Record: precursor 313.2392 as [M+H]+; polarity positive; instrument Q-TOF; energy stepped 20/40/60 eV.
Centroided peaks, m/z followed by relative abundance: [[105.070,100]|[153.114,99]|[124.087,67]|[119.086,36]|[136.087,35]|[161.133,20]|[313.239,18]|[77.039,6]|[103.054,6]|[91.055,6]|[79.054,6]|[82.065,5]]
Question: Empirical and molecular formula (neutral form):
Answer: C19H28N4
Question: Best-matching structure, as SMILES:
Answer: Cc1ccccc1C(NCc1nnc(C2CC2)n1C)C(C)(C)C
